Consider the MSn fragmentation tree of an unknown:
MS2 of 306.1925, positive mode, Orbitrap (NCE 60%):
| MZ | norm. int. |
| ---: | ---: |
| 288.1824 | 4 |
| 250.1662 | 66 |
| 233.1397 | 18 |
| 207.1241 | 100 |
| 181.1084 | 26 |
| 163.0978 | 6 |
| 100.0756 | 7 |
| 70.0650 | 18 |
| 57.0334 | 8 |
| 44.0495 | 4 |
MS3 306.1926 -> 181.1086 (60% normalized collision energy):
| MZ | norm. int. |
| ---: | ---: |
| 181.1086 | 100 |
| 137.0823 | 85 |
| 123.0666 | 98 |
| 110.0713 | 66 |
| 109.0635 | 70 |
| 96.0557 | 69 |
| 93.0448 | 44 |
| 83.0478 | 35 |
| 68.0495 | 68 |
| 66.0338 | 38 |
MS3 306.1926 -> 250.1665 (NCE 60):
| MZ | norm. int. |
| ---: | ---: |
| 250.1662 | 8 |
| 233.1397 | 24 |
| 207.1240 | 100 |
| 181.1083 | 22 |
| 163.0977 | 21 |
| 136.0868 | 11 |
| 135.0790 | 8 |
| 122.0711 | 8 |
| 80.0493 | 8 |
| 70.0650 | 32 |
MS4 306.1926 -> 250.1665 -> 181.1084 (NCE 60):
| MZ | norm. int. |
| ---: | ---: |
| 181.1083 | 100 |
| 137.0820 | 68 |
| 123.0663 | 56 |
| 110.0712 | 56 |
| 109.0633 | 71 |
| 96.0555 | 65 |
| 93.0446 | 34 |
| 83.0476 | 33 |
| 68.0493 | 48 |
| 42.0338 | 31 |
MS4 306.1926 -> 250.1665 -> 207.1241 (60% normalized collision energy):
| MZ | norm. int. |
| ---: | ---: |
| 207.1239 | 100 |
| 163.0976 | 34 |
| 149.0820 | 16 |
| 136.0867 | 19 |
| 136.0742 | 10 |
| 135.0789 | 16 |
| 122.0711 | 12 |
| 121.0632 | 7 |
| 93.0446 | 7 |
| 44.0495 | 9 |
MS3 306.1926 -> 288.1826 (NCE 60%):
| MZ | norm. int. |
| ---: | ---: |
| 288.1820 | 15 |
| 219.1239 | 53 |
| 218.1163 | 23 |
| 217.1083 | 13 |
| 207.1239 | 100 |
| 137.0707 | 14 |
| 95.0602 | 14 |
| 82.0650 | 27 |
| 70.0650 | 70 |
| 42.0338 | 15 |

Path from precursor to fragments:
C15H24N5O2+ -(C7H11NO)-> C8H13N4O+
C15H24N5O2+ -(C3H4O)-> C12H20N5O+ -(C4H7N)-> C8H13N4O+
C15H24N5O2+ -(C3H4O)-> C12H20N5O+ -(C2H5N)-> C10H15N4O+
C15H24N5O2+ -(H2O)-> C15H22N5O+
Ion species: [M+H]+
What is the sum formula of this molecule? C15H23N5O2
Candidate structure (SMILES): CCC(=O)N1CCN(c2cc(N3CCOCC3)cnn2)CC1
